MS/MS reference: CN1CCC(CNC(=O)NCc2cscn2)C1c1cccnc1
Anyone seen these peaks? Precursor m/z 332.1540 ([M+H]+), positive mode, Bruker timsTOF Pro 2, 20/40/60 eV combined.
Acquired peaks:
> 96.082 6 <C6H10N+>
> 98.008 9 <C4H4NS+>
> 117.058 4 <C8H7N+>
> 120.082 9 <C8H10N+>
> 130.066 7 <C9H8N+>
> 132.082 7 <C9H10N+>
> 144.082 9 <C10H10N+>
> 161.072 25 <C9H9N2O+>
> 175.087 10 <C10H11N2O+>
> 175.124 7 <C11H15N2+>
> 218.130 100 <C12H16N3O+>
> 332.155 9 <C16H22N5OS+>
Ion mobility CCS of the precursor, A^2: 256.8
